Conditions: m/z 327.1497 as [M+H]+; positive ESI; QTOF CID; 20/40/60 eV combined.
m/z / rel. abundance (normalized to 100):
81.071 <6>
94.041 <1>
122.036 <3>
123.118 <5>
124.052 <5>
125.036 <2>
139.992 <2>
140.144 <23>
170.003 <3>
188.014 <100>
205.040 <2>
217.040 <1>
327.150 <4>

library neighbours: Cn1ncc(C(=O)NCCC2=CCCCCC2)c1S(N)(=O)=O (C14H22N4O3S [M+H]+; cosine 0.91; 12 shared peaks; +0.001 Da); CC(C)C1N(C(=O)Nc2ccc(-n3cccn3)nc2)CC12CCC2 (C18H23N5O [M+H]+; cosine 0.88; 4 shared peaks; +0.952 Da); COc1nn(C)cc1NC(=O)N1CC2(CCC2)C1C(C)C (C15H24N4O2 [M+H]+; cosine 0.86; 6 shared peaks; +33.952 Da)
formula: C14H22N4O3S
precursor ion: C14H23N4O3S+
smiles: Cn1ncc(C(=O)NC2CC2C2CCCCC2)c1S(N)(=O)=O
